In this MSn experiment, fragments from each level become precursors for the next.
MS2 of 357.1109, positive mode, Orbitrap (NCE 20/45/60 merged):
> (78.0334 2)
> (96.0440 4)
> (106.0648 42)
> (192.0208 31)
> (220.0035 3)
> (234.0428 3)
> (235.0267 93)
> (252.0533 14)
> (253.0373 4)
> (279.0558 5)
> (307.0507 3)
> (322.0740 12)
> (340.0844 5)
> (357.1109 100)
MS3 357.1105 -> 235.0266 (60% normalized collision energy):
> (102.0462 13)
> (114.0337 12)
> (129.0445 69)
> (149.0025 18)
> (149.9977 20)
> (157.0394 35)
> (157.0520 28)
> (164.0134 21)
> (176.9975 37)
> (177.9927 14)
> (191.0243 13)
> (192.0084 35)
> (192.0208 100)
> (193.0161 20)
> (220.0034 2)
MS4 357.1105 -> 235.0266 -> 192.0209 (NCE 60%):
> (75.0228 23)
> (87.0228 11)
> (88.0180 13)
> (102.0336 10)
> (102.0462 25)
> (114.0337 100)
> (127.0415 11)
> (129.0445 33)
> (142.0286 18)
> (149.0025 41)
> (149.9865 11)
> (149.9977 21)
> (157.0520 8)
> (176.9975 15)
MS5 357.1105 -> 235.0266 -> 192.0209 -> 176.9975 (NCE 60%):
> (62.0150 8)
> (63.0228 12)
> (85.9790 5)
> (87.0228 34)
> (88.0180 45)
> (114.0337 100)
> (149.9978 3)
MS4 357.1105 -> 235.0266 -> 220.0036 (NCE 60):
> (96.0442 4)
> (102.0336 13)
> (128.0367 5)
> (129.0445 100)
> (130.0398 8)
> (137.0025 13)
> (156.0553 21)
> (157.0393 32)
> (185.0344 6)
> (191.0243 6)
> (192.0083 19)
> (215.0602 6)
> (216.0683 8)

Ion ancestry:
C18H18ClN4O2+ -(C7H10N2)-> C11H8ClN2O2+ -(CHNO)-> C10H7ClNO+ -(CH3)-> C9H4ClNO+
C18H18ClN4O2+ -(C7H10N2)-> C11H8ClN2O2+ -(CH3)-> C10H5ClN2O2+
Question: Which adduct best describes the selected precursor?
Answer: [M+H]+
Question: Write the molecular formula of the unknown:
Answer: C18H17ClN4O2
Question: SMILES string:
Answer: COc1cc2c(NC(C)c3ccccn3)c(C(N)=O)cnc2cc1Cl
